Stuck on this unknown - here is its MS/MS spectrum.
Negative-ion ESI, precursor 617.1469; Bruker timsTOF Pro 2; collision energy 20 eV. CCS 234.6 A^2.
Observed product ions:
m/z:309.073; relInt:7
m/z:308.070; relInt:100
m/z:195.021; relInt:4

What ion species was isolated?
[2M-H]-
Provide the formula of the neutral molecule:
C15H16ClNO4
What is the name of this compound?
4-[2-(3-chlorophenyl)cyclopropanecarbonyl]morpholine-3-carboxylic acid
Can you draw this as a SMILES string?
O=C(O)C1COCCN1C(=O)C1CC1c1cccc(Cl)c1
